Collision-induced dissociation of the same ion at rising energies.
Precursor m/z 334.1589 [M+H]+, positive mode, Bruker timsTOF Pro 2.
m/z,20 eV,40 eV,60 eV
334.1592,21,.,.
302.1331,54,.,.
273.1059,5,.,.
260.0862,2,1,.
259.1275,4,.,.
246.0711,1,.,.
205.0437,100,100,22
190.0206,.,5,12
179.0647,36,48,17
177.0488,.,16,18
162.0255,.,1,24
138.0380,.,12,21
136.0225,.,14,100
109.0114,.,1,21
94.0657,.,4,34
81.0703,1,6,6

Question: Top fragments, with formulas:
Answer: 302.1331 C16H20N3OS+; 205.0437 C10H9N2OS+; 190.0206 C9H6N2OS+; 179.0647 C9H11N2S+; 177.0488 C9H9N2S+; 162.0255 C8H6N2S+; 94.0657 C6H8N+
Question: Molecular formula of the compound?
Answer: C17H23N3O2S
Question: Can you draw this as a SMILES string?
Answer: COC(C)(CNC(=O)c1cc(-c2csc(C)n2)cn1C)C1CC1
Question: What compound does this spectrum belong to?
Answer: N-(2-cyclopropyl-2-methoxypropyl)-1-methyl-4-(2-methyl-1,3-thiazol-4-yl)-1H-pyrrole-2-carboxamide
